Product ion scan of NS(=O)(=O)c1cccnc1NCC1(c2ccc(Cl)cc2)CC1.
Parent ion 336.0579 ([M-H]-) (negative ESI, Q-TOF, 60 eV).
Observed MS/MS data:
{182.0032, 13.5} | {157.0078, 23.1} [C5H5N2O2S-] | {118.0408, 54.8} | {107.9904, 14.6} | {107.0476, 9.7}
{96.9987, 27.3} [C4H3NS-] | {94.0290, 7.8} | {93.0450, 100.0} [C5H5N2-] | {91.0300, 12.3} [C5H3N2-] | {79.9803, 24.3} [H2NO2S-]
{78.9723, 7.6} | {77.9646, 70.5} [NO2S-]
